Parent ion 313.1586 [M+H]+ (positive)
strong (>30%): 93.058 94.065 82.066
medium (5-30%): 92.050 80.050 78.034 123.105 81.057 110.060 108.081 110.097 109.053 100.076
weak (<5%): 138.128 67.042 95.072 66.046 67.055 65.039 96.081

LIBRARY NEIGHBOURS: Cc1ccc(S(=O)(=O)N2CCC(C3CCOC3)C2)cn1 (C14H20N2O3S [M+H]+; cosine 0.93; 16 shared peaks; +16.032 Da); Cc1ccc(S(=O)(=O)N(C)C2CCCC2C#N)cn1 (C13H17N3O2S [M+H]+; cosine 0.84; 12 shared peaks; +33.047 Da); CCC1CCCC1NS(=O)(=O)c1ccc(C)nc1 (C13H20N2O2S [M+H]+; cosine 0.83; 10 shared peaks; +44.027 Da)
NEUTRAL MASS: 312.1508
CANDIDATE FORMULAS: C15H24N2O3S (+1.8 ppm), C12H25FN2O4S (-1.9 ppm), C10H19F3N6O2 (-2.7 ppm); 35 CHNOPSFCl formulas within 10 ppm
FORMULA: C15H24N2O3S
PRECURSOR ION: C15H25N2O3S+
SMILES: Cc1ccc(S(=O)(=O)N2CCC(C(C)(C)C)C(O)C2)cn1
INSTRUMENT: Bruker timsTOF Pro 2
COLLISION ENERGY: 60 eV
CCS: 175.0
